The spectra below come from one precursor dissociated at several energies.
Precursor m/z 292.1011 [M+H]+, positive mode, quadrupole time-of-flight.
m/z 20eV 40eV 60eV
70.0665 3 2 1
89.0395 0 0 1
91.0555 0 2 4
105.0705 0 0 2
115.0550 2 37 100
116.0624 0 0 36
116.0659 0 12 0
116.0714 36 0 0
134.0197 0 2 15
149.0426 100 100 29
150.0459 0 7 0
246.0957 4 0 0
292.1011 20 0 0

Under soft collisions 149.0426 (C9H9S+) leads; under hard collisions 115.0550 (C9H7+) leads.
formula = C15H17NO3S
smiles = O=C(O)C1CCCN1C(=O)C1SCCc2ccccc21
